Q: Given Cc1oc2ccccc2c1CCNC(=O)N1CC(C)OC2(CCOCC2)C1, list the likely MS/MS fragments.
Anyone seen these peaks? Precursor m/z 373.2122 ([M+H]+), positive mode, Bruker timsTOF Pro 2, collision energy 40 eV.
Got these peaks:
[84.045,21] [87.045,14] [97.065,98] [124.112,18] [131.086,14] [154.123,29] [159.081,84] [172.133,100]
